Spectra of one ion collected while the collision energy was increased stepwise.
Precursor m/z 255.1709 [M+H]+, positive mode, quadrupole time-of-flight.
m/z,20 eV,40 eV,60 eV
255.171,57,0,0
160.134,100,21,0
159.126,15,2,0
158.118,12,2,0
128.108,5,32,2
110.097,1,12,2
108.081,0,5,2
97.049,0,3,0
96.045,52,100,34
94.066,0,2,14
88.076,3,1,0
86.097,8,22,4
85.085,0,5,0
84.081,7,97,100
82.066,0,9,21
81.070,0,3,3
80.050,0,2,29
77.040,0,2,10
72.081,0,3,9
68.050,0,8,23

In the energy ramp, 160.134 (C8H18NO2+) starts as the base peak and 84.081 (C5H10N+) ends as it.
Formula: C13H22N2O3
Smiles: COCC1CN(Cc2cnoc2C)CC(C)(C)O1
Name: 6-(methoxymethyl)-2,2-dimethyl-4-[(5-methyl-1,2-oxazol-4-yl)methyl]morpholine
